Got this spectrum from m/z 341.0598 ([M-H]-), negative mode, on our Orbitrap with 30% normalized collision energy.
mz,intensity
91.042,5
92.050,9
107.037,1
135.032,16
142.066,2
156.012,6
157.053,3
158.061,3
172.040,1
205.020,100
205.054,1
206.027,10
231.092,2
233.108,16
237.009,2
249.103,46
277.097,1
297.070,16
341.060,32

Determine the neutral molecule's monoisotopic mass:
342.0674
Precursor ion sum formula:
C17H13N2O4S-
Determine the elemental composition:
C17H14N2O4S
Anyone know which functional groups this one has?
carboxylic acid, aniline nitrogen, sulfonamide, benzene ring, pyridine
Any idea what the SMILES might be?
Cc1cc(S(=O)(=O)Nc2cccc(C(=O)O)c2)c2ncccc2c1
